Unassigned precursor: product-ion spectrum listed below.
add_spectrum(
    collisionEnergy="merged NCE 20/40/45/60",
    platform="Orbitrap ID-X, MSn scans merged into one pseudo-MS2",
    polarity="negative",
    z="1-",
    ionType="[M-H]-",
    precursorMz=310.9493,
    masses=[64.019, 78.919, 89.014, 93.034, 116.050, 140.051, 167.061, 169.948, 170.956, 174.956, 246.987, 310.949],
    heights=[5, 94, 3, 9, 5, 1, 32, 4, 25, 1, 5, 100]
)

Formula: C11H9BrN2O2S
Smiles: O=S(=O)(Nc1ccc(Br)cn1)c1ccccc1
